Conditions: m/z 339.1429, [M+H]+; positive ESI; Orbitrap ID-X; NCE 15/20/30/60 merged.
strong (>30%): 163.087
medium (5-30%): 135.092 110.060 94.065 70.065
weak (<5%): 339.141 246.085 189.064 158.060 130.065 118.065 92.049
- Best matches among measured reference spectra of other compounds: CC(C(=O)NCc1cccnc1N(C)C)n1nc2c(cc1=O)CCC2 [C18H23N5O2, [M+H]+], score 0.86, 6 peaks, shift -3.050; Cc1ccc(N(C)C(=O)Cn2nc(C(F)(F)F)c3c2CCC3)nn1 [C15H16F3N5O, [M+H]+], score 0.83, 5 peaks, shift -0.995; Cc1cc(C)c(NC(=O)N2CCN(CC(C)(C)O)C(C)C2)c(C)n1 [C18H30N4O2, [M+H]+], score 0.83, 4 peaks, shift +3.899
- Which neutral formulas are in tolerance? C16H17F3N4O (+0.5 ppm), C16H25F3S2 (+1.9 ppm), C14H22N6S2 (+2.6 ppm), C19H16F2N4 (+3.9 ppm), C21H22O2S (+4.7 ppm); 29 CHNOPSFCl formulas within 5 ppm
- what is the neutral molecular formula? C16H17F3N4O
- Determine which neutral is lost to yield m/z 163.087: C7H7F3N2
- Predicted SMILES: Cc1cccc(N(C)C(=O)Cn2nc(C(F)(F)F)c3c2CCC3)n1
